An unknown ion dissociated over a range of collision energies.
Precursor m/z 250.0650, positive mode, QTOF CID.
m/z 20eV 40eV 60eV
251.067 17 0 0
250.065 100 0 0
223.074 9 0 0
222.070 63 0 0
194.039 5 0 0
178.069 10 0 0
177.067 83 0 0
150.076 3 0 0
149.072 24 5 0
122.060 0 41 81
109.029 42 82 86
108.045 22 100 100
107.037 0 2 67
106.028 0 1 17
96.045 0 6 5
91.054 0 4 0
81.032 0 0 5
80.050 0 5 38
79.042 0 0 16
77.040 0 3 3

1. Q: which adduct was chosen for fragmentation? [M+H-NH3]+
2. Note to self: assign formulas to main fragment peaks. 222.070 C10H12N3OS+
3. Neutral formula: C11H14N4O2S
4. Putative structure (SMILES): Cc1occc1-c1nnc(SC(C)C(N)=O)n1C
